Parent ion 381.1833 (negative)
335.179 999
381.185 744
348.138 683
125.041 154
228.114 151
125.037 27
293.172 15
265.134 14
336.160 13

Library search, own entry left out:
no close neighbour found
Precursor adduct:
[M+HCOO]-
Molecular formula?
C18H25FN2O3
Give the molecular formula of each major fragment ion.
335.179 C18H24FN2O3-, 125.041 C7H6FO-
What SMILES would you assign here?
COc1cc(C(C)NC(=O)NC2CCOC(C3CC3)C2)ccc1F
Instrument:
Bruker timsTOF Pro 2
CE:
20/40/60 eV combined
CCS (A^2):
192.2
